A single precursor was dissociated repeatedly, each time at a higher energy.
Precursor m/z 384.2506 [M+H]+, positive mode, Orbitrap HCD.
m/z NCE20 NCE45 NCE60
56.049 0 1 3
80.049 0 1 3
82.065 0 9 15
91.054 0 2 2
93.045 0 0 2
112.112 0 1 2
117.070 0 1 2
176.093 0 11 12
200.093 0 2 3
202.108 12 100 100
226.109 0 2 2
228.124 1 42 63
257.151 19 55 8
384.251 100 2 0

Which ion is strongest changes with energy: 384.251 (C20H30N7O+) at the low end, 202.108 (C10H12N5+) at the high end.
Question: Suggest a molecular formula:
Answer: C20H29N7O
Question: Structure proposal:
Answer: Cc1nc(N2CCN(CC(=O)N3CCC(C)CC3)CC2)cc(-n2cccn2)n1
